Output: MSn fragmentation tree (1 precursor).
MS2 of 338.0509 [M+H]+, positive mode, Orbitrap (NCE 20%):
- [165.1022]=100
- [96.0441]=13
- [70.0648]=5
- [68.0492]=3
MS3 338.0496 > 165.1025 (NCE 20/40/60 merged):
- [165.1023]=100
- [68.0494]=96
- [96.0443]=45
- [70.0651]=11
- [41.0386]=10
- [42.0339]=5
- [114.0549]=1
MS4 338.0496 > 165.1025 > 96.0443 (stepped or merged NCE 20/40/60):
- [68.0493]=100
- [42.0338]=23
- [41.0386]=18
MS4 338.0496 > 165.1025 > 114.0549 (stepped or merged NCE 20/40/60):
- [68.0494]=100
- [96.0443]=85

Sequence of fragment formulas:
C14H17BrN3O2+ -(C5H4BrNO)-> C9H13N2O+ -(C4H7N)-> C5H6NO+
FORMULA	C14H16BrN3O2
SMILES	Cc1nc(CN2CCC(Oc3ccncc3Br)C2)co1
